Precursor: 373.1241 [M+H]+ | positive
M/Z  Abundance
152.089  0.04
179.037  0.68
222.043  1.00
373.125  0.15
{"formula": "C16H19ClF2N4O2", "precursor_ion": "C16H20ClF2N4O2+", "groups": "alcohol, urea, benzene ring, piperidine, imidazole, aryl chloride", "smiles": "Cn1c(CNC(=O)N2CCC(F)(F)C(CO)C2)nc2cccc(Cl)c21", "instrument": "Bruker timsTOF Pro 2", "collision_energy": "20/40/60 eV combined", "ccs": "182.7"}
